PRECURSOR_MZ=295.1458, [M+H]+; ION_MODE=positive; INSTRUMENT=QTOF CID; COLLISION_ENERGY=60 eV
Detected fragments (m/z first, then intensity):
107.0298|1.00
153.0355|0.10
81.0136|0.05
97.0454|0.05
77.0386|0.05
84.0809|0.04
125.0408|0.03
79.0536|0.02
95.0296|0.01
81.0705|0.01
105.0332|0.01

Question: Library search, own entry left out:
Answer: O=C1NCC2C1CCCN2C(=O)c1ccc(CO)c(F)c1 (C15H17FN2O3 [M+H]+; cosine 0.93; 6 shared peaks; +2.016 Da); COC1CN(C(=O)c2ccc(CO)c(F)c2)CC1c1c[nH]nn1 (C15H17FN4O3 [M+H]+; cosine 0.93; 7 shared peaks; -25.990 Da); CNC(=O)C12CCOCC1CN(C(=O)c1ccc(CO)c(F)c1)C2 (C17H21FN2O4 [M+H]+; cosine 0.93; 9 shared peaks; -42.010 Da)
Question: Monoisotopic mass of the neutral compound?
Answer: 294.1380
Question: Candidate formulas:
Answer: C15H19FN2O3 (+1.9 ppm), C13H24FO4P (-3.7 ppm), C10H19F5N2O2 (+6.3 ppm), C8H22N8S2 (-8.0 ppm); 25 CHNOPSFCl formulas within 10 ppm
Question: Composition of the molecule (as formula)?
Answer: C15H19FN2O3
Question: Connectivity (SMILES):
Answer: CC1(C)NC(=O)CCC1NC(=O)c1ccc(CO)c(F)c1
